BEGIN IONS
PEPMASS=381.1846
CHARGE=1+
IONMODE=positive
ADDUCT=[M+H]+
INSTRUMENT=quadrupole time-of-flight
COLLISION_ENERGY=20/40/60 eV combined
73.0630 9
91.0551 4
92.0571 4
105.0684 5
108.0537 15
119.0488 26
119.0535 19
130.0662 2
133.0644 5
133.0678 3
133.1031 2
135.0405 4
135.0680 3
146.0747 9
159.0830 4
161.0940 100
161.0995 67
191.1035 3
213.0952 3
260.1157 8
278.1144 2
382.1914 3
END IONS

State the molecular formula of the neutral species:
C19H28N2O4S
Functional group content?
amide, sulfonamide, benzene ring, piperidine
Write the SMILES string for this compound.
CCS(=O)(=O)N1CCC(C(=O)NC2CC(C)(C)Oc3ccccc32)CC1
